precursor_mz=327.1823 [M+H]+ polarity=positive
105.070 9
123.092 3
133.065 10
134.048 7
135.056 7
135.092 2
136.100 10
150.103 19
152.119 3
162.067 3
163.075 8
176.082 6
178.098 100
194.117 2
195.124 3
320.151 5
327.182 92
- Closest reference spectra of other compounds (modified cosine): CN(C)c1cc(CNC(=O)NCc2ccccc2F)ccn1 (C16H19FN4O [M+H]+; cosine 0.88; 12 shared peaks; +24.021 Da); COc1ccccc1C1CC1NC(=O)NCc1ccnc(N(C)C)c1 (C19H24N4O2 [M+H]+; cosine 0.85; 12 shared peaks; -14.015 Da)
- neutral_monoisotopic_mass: 326.1743
- What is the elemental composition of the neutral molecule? C18H22N4O2
- PRECURSOR_FORMULA: C18H23N4O2+
- SMILES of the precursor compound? CN(C)c1cc(CNC(=O)NC2CCOc3ccccc32)ccn1
- MS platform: Bruker timsTOF Pro 2
- CE: 20/40/60 eV combined
- CCS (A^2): 183.4
